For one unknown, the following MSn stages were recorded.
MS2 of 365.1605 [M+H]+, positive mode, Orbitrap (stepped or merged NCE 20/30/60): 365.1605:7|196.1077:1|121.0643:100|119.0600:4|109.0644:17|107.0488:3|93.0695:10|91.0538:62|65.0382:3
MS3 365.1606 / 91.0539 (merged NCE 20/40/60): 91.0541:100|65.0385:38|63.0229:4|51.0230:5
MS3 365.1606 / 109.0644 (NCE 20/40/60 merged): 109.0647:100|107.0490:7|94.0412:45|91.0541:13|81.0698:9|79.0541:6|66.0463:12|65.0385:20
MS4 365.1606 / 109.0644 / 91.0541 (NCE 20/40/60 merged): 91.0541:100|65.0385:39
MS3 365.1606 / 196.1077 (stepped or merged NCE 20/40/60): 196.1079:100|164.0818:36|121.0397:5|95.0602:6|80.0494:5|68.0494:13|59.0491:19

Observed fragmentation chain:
C20H21N4O3+, minus C13H14N4O3 gives C7H7+
C20H21N4O3+, minus C13H12N4O2 gives C7H9O+, minus H2O gives C7H7+
1. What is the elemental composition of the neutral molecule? C20H20N4O3
2. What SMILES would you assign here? COc1ccccc1Cn1cnc2cc(C(=O)N3CCNC(=O)C3)ccc21
